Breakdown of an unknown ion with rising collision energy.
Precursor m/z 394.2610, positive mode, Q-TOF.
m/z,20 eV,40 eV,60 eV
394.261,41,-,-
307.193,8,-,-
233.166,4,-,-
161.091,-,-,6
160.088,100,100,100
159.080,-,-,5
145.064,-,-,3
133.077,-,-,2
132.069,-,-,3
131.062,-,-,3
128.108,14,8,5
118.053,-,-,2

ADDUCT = [M+H]+
FRAGMENTS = 160.088 C9H10N3+; 128.108 C7H14NO+
FORMULA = C23H31N5O
SMILES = Cc1nn(C)c2ncc(CN(Cc3ccccc3)C(C)CN3CCOCC3)cc12
